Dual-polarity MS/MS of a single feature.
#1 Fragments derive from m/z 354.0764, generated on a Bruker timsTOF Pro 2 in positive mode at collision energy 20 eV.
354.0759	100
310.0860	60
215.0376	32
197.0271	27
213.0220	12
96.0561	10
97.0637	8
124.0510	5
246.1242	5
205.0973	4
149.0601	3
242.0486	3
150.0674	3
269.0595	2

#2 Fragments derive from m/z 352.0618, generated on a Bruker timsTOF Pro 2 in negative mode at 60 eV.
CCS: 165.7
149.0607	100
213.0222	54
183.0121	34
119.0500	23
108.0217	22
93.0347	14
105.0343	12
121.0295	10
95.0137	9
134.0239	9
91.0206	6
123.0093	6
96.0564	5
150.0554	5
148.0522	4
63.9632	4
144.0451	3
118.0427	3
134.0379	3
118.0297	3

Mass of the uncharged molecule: 353.0691 from 354.0764 as [M+H]+, 353.0691 from 352.0618 as [M-H]-.
formula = C14H15N3O6S
fragments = from the [M+H]+ precursor, 310.0860 C13H16N3O4S+; 215.0376 C9H11O4S+; 213.0220 C9H9O4S+; 197.0271 C9H9O3S+; 96.0561 C4H6N3+
smiles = Cn1ncc(NS(=O)(=O)c2ccc3c(c2)OCCCO3)c1C(=O)O
